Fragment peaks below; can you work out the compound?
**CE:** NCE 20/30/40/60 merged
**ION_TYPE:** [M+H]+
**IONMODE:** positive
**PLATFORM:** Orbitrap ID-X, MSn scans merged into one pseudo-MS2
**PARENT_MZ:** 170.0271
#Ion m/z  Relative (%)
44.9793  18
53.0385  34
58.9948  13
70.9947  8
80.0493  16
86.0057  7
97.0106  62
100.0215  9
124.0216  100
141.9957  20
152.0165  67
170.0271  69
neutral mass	169.0197
fragments	152.0165 C7H6NOS+, 141.9957 C5H4NO2S+, 124.0216 C6H6NS+, 100.0215 C4H6NS+, 86.0057 C3H4NS+
formula	C7H7NO2S
smiles	O=C(O)c1scnc1C1CC1
